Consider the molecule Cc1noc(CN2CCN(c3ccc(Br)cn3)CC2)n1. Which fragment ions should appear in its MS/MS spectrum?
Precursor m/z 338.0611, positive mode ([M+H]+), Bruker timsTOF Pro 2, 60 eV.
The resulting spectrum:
82.0655 19 C5H8N+
118.0534 13 C7H6N2+
119.0612 27 C7H7N2+
120.0687 15 C7H8N2+
131.0612 13 C8H7N2+
145.0774 10 C9H9N2+
155.9452 100 C5H3BrN+
172.9712 8 C5H6BrN2+
182.9569 9 C6H4BrN2+
196.9712 19 C7H6BrN2+
198.9868 50 C7H8BrN2+
209.9785 12 C8H7BrN2+
223.9831 10 C8H7BrN3+
225.0029 46 C9H10BrN2+
Collision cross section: 170.9
